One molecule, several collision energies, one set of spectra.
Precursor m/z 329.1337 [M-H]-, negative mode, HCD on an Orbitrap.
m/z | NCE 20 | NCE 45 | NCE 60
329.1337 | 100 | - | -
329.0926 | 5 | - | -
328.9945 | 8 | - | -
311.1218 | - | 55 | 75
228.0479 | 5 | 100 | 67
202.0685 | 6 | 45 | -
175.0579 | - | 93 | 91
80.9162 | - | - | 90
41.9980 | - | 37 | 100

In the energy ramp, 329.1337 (C18H21N2O2S-) starts as the base peak and 41.9980 (CNO-) ends as it.
Q: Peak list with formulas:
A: 311.1218 C18H19N2OS-, 228.0479 C13H10NOS-, 202.0685 C12H12NS-, 41.9980 CNO-
Q: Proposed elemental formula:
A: C18H22N2O2S
Q: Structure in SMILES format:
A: Cc1c(Cc2ccccc2)sc(NC(=O)C(C)(C)C)c1C(N)=O
